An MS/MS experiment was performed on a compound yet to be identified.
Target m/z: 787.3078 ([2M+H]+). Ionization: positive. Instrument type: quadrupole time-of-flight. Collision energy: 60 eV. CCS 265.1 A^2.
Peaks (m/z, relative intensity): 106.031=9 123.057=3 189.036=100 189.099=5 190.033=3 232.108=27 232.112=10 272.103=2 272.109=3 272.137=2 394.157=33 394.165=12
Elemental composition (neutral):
C22H20FN3O3
Which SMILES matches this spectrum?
O=C(NC1CCN(C(=O)c2ccc(-c3ccc(F)cc3)o2)CC1)c1cccnc1
